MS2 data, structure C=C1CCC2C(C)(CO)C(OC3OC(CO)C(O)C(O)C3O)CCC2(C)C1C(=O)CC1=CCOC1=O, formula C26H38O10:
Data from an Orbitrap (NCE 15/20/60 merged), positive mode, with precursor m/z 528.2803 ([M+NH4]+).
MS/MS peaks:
strong (>30%): 125.0230 [C6H5O3+] 133.1010 [C10H13+] 173.1325 [C13H17+] 191.1430 [C13H19O+] 273.1487 [C17H21O3+] 313.1803 [C20H25O3+] 331.1906 [C20H27O4+] 349.2009 [C20H29O5+]
medium (5-30%): 69.0332 [C4H5O+] 81.0696 [C6H9+] 97.0280 [C5H5O2+] 105.0695 [C8H9+] 119.0852 [C9H11+] 131.0853 [C10H11+] 145.1008 [C11H13+] 161.1321 [C12H17+] 189.1637 [C14H21+] 255.1380 [C17H19O2+] 295.1694 [C20H23O2+] 301.1804 [C19H25O3+]
